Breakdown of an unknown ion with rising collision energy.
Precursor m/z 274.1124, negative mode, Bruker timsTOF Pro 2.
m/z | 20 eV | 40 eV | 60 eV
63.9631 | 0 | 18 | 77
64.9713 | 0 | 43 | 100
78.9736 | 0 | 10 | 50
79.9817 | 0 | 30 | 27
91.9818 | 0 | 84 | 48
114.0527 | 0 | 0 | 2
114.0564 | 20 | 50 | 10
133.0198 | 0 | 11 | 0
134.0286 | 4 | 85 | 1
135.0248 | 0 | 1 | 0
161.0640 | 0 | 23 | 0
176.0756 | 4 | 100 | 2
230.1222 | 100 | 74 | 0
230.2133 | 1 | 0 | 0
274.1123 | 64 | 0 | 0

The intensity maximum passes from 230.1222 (C11H20NO2S-) at low energy to 64.9713 (HO2S-) at high energy.
State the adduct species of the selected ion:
[M-H]-
Assign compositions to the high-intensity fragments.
230.1222 C11H20NO2S-, 176.0756 C7H14NO2S-, 161.0640 C7H13O2S-, 134.0286 C4H8NO2S-, 133.0198 C4H7NO2S-, 114.0564 C5H8NO2-, 91.9818 CH2NO2S-, 79.9817 H2NO2S-
Determine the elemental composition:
C12H21NO4S
Structure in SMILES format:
O=C(O)C1CCN(S(=O)(=O)CC2CCCCC2)C1
